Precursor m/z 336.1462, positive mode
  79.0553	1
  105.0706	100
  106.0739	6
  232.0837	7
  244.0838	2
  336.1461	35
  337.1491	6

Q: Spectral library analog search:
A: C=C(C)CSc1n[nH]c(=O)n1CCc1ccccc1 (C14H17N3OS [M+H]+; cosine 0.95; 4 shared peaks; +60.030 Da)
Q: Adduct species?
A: [M+H]+
Q: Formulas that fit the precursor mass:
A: C18H17N5O2 (+2.1 ppm), C13H17F4N5O (+6.0 ppm), C9H24F2N5O2PS (+9.8 ppm); 50 CHNOPSFCl formulas within 10 ppm
Q: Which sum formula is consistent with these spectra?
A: C18H17N5O2
Q: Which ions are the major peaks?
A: 232.0837 C10H10N5O2+, 105.0706 C8H9+
Q: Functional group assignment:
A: amide, benzene ring, pyridine
Q: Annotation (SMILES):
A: Cc1ccc(Cn2cccc(NC(=O)c3nccnc3N)c2=O)cc1
Q: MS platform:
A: Bruker timsTOF Pro 2
Q: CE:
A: 20 eV
Q: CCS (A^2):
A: 192.5
